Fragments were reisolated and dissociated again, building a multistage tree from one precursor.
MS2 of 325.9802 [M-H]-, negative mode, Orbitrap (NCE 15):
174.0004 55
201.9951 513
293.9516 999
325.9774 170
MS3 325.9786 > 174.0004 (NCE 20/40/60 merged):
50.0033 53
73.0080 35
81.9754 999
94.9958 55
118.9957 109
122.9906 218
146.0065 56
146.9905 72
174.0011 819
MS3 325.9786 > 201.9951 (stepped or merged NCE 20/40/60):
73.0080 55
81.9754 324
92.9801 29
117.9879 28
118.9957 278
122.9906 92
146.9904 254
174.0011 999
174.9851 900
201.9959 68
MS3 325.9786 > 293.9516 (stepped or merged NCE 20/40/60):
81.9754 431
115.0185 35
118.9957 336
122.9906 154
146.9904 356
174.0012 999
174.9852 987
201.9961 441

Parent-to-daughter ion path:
C12H8NO6S2- -(CH4O)-> C11H4NO5S2-
Which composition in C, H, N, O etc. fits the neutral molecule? C12H9NO6S2. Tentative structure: COC(=O)C1=C(O)c2sc(-c3ccco3)cc2S(=O)(=O)N1.
